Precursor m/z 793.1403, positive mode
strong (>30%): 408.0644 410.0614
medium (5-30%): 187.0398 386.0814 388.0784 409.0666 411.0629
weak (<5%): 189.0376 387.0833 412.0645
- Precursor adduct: [2M+Na]+
- Which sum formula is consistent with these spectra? C17H20ClNO5S
- What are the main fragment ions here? 408.0644 C17H20ClNNaO5S+
- What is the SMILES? COc1cc(NS(=O)(=O)c2ccc(OC)c(C)c2C)c(OC)cc1Cl
- Instrument: Bruker timsTOF Pro 2
- Collision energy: 20 eV
- CCS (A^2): 273.8
